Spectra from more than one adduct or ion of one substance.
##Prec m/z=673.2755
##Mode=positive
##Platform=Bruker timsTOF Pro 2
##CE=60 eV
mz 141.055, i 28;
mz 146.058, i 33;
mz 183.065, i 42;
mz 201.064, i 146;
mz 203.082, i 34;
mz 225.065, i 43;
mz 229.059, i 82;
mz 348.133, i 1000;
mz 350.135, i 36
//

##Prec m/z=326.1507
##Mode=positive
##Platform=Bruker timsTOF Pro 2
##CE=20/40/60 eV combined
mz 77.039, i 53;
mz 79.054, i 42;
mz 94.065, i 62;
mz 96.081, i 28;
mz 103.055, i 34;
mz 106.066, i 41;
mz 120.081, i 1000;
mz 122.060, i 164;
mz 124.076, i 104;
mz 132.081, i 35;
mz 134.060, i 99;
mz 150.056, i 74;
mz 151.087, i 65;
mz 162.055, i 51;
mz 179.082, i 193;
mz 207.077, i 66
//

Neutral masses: 325.1431 from 673.2755 as [2M+Na]+, 325.1434 from 326.1507 as [M+H]+.
Q: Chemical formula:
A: C18H19N3O3
Q: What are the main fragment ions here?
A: from the [M+H]+ precursor, 179.082 C9H11N2O2+, 134.060 C8H8NO+, 124.076 C7H10NO+, 122.060 C7H8NO+, 120.081 C8H10N+
Q: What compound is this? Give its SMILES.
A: O=C(NCC(=O)N1CCc2ccccc21)c1noc2c1CCCC2
Q: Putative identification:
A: N-[2-(2,3-dihydro-1H-indol-1-yl)-2-oxoethyl]-4,5,6,7-tetrahydro-1,2-benzoxazole-3-carboxamide
